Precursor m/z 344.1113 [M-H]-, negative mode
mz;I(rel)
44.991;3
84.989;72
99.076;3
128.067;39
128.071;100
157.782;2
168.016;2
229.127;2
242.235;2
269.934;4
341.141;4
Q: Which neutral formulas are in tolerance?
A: C16H18F3NO4 (-0.6 ppm), C10H20FN3O9 (+0.6 ppm), C13H25ClFNO4S (+2.6 ppm), C11H16FN7O5 (-3.2 ppm), C11H22ClF2N5OS (-4.6 ppm); 68 CHNOPSFCl formulas within 10 ppm
Q: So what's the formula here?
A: C16H18F3NO4
Q: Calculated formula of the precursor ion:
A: C16H17F3NO4-
Q: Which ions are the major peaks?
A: 128.071 C6H10NO2-; 84.989 CF3O-
Q: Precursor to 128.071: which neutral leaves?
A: C10H7F3O2
Q: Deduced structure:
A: C1CN(C(=O)CCc2ccccc2OC(F)(F)F)CCC1C(=O)O
Q: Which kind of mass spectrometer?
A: Bruker timsTOF Pro 2
Q: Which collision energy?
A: 40 eV
Q: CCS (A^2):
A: 188.9
